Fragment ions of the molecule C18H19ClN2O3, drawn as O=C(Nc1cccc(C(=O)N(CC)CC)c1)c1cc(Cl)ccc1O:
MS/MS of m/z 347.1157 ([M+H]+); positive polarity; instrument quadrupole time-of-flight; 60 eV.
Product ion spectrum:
n & Ion m/z & Relative intensity \\
1 & 92.0497 & 999 \\
2 & 120.0447 & 639 \\
3 & 154.9898 & 77 \\
4 & 72.0447 & 62 \\
5 & 65.0388 & 60 \\
6 & 98.9999 & 25 \\
7 & 100.0758 & 24 \\
8 & 126.9953 & 22 \\
